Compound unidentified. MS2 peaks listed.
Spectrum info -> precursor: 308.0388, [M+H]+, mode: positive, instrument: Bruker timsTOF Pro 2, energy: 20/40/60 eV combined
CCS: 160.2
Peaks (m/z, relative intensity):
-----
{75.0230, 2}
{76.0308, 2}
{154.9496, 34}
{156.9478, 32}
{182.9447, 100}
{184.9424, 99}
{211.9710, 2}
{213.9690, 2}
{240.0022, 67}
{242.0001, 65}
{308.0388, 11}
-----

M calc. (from [M+H]+): 308.0388 - 1.0073 = 307.0315 Da
Allowing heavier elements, C13H14BrN3O fits at -1.6 ppm (RDBE 8).
Formulas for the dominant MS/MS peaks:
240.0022 C10H11BrNO+, loss of C3H4N2
182.9447 C7H4BrO+, loss of C6H11N3
154.9496 C6H4Br+, loss of C7H11N3O
Spectrum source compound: O=C(NCCCn1ccnc1)c1ccccc1Br, C13H14BrN3O.
